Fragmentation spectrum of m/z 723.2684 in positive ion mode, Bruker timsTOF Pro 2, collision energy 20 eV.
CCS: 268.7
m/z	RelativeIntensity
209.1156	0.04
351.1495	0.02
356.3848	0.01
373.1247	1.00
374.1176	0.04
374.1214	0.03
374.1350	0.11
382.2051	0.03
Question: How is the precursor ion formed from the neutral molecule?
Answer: [2M+Na]+
Question: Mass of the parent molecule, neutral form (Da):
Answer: 350.1379
Question: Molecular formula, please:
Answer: C19H18N4O3
Question: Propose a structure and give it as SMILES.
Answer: O=C(c1ccc(-n2cnc3ccccc32)cc1)N1CCOCC1C(N)=O
Question: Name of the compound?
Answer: 4-[4-(1H-1,3-benzodiazol-1-yl)benzoyl]morpholine-3-carboxamide
